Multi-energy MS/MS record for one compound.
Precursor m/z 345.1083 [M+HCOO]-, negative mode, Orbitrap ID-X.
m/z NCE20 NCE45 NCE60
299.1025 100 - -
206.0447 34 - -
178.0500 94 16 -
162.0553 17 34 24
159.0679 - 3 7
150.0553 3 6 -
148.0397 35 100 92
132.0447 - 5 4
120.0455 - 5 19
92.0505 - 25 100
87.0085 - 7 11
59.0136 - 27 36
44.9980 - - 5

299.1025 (C16H15N2O4-) is most intense at low collision energy but is overtaken by 92.0505 (C6H6N-) at high collision energy.
{"formula": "C16H16N2O4", "smiles": "O=C(Nc1ccccc1)C(O)C(O)C(=O)Nc1ccccc1", "name": "2,3-dihydroxy-N,N'-diphenylbutanediamide"}
